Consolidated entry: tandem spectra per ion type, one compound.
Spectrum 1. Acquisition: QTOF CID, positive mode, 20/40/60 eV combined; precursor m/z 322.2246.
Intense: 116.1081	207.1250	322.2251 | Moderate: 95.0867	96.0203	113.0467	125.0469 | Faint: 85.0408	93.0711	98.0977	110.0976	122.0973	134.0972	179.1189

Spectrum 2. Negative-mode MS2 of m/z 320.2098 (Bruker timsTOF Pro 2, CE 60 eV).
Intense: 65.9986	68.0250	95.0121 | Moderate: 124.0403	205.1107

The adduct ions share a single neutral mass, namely 321.2173 from 322.2246 as [M+H]+, 321.2171 from 320.2098 as [M-H]-.
- Which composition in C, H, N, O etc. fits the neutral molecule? C16H27N5O2
- Which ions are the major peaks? from the [M+H]+ precursor, 207.1250 C10H15N4O+; 116.1081 C6H14NO+; 113.0467 C3H5N4O+; 96.0203 C3H2N3O+; 95.0867 C7H11+
- Give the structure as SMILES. CC1(C)CN(C2(CNC(=O)c3c[nH]nn3)CCCCC2)CCO1
